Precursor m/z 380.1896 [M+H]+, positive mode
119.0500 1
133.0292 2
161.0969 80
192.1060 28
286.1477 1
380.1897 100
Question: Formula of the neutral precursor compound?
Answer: C20H29NO4S
Question: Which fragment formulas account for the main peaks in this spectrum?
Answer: 192.1060 C8H18NO2S+; 161.0969 C11H13O+
Question: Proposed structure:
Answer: CCCCN(C(=O)C1CC(C)(C)Oc2ccccc21)C1CCS(=O)(=O)C1
Question: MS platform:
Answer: Bruker timsTOF Pro 2
Question: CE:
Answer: 20 eV
Question: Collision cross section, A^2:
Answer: 191.5
